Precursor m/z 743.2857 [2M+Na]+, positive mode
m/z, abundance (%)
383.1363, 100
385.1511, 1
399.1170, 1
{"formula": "C22H20N2O3", "fragments": "383.1363 C22H20N2NaO3+", "instrument": "Bruker timsTOF Pro 2", "collision_energy": "stepped 20/40/60 eV", "ccs": "261.9"}
